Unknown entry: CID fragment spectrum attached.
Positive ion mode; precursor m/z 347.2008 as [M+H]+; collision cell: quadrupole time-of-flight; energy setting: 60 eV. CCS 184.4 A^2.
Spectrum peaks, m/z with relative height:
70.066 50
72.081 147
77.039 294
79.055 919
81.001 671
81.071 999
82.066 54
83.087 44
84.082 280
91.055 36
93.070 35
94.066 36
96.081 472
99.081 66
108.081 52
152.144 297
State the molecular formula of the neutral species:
C16H30N2O4S
Connectivity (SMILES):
CC(CCS(C)(=O)=O)NC(=O)N1CC(C)(C)OC2(CCCC2)C1
Identify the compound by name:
N-(4-methanesulfonylbutan-2-yl)-7,7-dimethyl-6-oxa-9-azaspiro[4.5]decane-9-carboxamide
